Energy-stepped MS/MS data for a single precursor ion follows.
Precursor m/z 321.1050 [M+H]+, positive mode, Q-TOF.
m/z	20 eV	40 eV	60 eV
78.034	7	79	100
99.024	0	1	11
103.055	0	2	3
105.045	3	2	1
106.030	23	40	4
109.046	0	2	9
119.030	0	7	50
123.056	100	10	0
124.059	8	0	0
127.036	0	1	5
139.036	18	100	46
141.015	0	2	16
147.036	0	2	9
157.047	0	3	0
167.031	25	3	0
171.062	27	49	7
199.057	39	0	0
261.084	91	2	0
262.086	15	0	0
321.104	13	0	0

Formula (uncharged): C16H14F2N2O3. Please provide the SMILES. COC(=O)C(C)(NC(=O)c1ccccn1)c1cc(F)ccc1F.
